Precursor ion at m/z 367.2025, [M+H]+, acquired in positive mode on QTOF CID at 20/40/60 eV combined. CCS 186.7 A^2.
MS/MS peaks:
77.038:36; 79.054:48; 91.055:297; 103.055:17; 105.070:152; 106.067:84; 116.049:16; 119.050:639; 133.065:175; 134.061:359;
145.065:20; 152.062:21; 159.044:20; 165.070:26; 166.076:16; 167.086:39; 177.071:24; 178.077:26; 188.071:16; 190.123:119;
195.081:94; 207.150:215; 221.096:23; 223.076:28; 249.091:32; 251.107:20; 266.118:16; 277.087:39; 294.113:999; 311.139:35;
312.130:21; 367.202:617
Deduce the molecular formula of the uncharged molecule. C22H26N2O3
What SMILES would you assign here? CCC(C)NC(=O)c1cccc(CNC(=O)C2COc3ccccc3C2)c1
